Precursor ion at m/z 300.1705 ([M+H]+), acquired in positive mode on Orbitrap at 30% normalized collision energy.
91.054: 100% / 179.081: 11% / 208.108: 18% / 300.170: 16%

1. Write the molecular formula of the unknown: C17H21N3O2
2. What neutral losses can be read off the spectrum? C7H8 (toluene) to 208.108
3. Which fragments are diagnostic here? 91.054 = benzyl/tropylium
4. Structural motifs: benzene ring, piperidine, pyrimidine
5. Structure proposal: c1ccccc1Cn1c(N2CCCCC2)cc(=O)n(C)c1=O
